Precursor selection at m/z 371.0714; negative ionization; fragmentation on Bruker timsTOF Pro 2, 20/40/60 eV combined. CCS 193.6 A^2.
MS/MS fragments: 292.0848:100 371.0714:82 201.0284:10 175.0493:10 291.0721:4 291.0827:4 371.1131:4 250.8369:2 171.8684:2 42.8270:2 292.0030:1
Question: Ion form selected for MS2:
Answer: [M-H]-
Question: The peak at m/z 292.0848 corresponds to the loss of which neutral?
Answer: CH3O2S
Question: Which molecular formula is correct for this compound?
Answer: C18H16N2O5S
Question: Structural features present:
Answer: amide; imide; sulfone; benzene ring
Question: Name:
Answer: 3-(methanesulfonylmethyl)-N-(2-methyl-1,3-dioxo-2,3-dihydro-1H-isoindol-5-yl)benzamide
Question: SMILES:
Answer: CN1C(=O)c2ccc(NC(=O)c3cccc(CS(C)(=O)=O)c3)cc2C1=O
